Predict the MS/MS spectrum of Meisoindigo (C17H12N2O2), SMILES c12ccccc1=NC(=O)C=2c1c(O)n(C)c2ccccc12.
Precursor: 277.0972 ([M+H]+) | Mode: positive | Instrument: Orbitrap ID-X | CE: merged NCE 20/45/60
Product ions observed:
91.054; I=33 / 218.083; I=19 / 233.107; I=28 / 234.079; I=18 / 249.101; I=10 / 277.097; I=100
